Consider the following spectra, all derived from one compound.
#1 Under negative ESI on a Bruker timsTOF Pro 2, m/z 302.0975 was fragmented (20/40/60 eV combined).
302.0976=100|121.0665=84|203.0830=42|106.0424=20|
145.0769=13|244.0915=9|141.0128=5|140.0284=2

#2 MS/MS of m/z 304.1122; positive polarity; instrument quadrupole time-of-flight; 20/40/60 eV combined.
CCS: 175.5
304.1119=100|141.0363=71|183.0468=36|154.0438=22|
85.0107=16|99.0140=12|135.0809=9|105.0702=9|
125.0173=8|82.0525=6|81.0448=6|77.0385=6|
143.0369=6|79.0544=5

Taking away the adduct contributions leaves 303.1048 from 302.0975 as [M-H]-; 303.1049 from 304.1122 as [M+H]+.
- What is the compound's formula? C15H17N3O2S
- Give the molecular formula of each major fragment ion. from the [M-H]- precursor, 244.0915 C13H14N3S-; 121.0665 C8H9O-
- Structure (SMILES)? CCc1ccccc1OCC(=O)Nc1nnc(C2CC2)s1
